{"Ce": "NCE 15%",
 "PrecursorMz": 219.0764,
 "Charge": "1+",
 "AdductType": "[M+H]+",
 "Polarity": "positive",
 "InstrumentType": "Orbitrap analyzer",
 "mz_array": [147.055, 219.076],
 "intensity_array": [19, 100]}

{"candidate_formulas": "C11H10N2O3 (-0.1 ppm), C8H14ClF3O (+2.7 ppm), C7H14F3O2P (+3.5 ppm), C6H11ClN6O (+3.8 ppm), C6H13F3N2OS (-4.3 ppm); 6 CHNOPSFCl formulas within 5 ppm", "formula": "C11H10N2O3", "fragments": "147.055 C8H7N2O+", "smiles": "O=C(O)CCn1ncc(=O)c2ccccc21"}
